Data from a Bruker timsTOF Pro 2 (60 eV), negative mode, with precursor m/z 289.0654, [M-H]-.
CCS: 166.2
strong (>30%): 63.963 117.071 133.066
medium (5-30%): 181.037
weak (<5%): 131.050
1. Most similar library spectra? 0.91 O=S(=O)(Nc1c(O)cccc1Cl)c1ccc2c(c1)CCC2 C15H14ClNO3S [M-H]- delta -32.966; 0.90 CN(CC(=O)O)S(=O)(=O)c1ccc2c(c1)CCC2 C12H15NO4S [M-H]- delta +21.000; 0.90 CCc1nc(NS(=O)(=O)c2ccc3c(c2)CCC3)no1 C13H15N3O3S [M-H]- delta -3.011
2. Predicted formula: C14H14N2O3S
3. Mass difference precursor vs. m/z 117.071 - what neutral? C5H4N2O3S
4. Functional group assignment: sulfonamide; benzene ring; pyridine
5. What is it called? N-(2-hydroxypyridin-3-yl)-2,3-dihydro-1H-indene-5-sulfonamide
6. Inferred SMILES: O=S(=O)(Nc1cccnc1O)c1ccc2c(c1)CCC2
